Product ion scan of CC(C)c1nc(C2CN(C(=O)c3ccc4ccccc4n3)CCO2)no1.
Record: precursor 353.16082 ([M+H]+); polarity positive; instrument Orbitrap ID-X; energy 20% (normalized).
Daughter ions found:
dominant (30-100%): 241.09724 [C14H13N2O2+] / 283.11905 [C15H15N4O2+] / 353.16037 [C19H21N4O3+]
intermediate (5-30%): 146.05998 / 174.05505 / 180.11319 [C9H14N3O+]
minor (0-5%): 111.05518 [C5H7N2O+] / 156.14947 / 173.07101 [C10H9N2O+] / 199.08656 [C12H11N2O+]
